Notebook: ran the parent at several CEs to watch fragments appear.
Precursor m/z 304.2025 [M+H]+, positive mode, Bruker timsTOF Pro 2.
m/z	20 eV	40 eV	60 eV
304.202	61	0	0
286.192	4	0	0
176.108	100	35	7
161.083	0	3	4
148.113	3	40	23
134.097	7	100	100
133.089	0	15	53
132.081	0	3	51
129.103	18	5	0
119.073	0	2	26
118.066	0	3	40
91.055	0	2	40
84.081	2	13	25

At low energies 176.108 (C11H14NO+) dominates the spectrum; 134.097 (C9H12N+) does so at high energies.
fragments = 176.108 C11H14NO+; 148.113 C10H14N+; 134.097 C9H12N+; 133.089 C9H11N+; 132.081 C9H10N+; 129.103 C6H13N2O+; 119.073 C8H9N+; 118.066 C8H8N+
formula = C17H25N3O2
smiles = CN(C)c1cccc(CCC(=O)NC2CCCCNC2=O)c1
